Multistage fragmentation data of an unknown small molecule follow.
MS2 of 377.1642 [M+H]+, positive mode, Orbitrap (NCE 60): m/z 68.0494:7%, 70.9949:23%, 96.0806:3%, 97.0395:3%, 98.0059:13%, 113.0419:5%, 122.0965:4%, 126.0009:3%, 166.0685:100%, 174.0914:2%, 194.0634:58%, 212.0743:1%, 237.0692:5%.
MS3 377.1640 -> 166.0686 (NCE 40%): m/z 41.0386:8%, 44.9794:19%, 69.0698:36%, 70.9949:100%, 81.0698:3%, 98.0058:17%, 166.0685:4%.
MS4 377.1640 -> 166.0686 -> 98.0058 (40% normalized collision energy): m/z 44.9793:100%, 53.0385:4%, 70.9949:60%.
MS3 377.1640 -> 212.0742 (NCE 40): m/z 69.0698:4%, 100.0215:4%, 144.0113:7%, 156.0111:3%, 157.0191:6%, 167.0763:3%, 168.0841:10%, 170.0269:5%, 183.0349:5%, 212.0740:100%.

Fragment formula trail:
C18H25N4O3S+ -(C9H13N3O3)-> C9H12NS+ -(C5H8)-> C4H4NS+
Formula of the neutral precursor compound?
C18H24N4O3S
Enter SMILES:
CCc1nnc(C2CC(O)CN2C(=O)c2sc(C3CCCC3)nc2C)o1
